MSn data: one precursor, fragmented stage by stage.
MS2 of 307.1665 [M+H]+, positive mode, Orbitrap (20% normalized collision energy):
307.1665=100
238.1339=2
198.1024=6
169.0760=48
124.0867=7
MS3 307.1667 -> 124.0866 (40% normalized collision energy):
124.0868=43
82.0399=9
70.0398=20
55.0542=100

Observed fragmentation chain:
C17H19N6+ -(C11H9N3)-> C6H10N3+
formula: C17H18N6
smiles: c1ncc(-c2ccc(CN3CC(Cn4cncn4)C3)cc2)cn1
